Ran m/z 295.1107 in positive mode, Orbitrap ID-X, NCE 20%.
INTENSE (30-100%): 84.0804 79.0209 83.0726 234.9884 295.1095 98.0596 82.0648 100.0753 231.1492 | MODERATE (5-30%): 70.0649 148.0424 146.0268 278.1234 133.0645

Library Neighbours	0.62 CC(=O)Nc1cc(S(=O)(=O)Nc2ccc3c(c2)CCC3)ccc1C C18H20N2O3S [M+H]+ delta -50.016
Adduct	[M+H-H2O]+
Candidate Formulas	C17H16F4O (+0.8 ppm), C14H20N2O4S (-1.2 ppm), C14H23ClF2OS (+4.4 ppm); 25 CHNOPSFCl formulas within 5 ppm
Formula	C14H20N2O4S
Fragments	148.0424 C5H10NO2S+, 84.0804 C5H10N+, 83.0726 C5H9N+, 82.0648 C5H8N+, 70.0649 C4H8N+
Groups	carboxylic acid, sulfonamide, benzene ring, piperidine
Smiles	c1ccc(CCNS(=O)(=O)N2CCCCC2)cc1C(=O)O
